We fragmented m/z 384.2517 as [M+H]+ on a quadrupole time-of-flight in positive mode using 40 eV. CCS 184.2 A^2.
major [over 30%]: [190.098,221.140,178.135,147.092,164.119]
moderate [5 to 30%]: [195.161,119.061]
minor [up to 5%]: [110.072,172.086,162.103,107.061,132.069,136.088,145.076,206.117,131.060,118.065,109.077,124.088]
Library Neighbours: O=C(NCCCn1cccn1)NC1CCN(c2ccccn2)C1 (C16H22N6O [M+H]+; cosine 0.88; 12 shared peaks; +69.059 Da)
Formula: C20H29N7O
Precursor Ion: C20H30N7O+
Fragments: 221.140 C11H17N4O+; 190.098 C10H12N3O+; 178.135 C10H16N3+
Smiles: Cc1cc(N2CCCC(NC(=O)NC3CCN(c4ccccn4)C3)C2)n(C)n1
